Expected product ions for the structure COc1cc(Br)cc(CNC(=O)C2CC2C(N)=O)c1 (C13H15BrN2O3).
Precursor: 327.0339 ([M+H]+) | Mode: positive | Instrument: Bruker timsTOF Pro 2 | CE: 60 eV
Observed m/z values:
>30% | 198.9757, 168.9657, 90.0466, 91.0544, 89.0387, 120.0578
5-30% | 105.0337
Ion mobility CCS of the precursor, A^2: 174.3
